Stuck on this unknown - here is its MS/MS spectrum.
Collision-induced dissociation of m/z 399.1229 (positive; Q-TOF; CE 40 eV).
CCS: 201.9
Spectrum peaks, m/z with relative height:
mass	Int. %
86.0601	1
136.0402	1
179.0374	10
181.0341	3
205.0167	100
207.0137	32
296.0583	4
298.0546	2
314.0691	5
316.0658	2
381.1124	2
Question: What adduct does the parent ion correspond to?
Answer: [M+H]+
Question: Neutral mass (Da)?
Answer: 398.1146
Question: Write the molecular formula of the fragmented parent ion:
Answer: C20H20ClN4O3+
Question: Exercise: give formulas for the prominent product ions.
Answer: 314.0691 C16H13ClN3O2+, 205.0167 C10H6ClN2O+, 179.0374 C9H8ClN2+
Question: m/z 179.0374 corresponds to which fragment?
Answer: C9H8ClN2+
Question: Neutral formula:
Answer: C20H19ClN4O3
Question: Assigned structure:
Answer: CCNC(=O)COc1cccc(NC(=O)c2cnn(-c3cccc(Cl)c3)c2)c1
